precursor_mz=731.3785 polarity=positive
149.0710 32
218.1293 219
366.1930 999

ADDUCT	[2M+H]+
NEUTRAL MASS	365.1852
FORMULA	C20H23N5O2
PRECURSOR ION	C40H47N10O4+
GROUPS	amide; benzene ring; piperidine; imidazole; pyrazole
SMILES	C(=O)(c1[nH]nc2c1CCCC2)N1CCC(n2c(=O)[nH]c3ccccc32)CC1
INSTRUMENT	Bruker timsTOF Pro 2
COLLISION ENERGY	40 eV
CCS	273.2
